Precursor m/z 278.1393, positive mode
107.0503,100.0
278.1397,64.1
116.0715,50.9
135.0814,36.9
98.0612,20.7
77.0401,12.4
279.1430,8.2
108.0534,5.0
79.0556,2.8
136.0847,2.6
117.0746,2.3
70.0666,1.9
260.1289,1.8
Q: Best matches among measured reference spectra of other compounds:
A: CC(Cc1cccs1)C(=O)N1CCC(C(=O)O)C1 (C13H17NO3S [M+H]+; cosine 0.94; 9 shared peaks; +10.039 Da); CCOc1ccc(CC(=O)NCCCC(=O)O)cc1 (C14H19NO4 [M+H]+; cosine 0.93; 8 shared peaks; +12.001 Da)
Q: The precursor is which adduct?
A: [M+H]+
Q: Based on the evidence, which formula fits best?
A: C15H19NO4
Q: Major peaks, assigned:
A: 135.0814 C9H11O+, 116.0715 C5H10NO2+, 107.0503 C7H7O+, 98.0612 C5H8NO+, 77.0401 C6H5+
Q: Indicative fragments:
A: 107.0503 = hydroxybenzyl, 77.0401 = phenyl
Q: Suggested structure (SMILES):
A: CCOc1ccc(CC(=O)N2CCC(C(=O)O)C2)cc1
Q: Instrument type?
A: Bruker timsTOF Pro 2
Q: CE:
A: 20/40/60 eV combined
Q: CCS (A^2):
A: 168.3
